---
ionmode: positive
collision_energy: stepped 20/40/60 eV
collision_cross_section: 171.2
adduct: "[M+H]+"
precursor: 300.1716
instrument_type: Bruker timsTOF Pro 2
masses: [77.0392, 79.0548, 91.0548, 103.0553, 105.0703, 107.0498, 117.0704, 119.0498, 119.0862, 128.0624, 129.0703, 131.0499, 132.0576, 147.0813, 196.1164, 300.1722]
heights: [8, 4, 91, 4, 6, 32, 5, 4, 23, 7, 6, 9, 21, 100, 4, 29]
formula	C17H21N3O2
smiles	Cc1noc(C2CCN(Cc3ccccc3OC3CC3)C2)n1
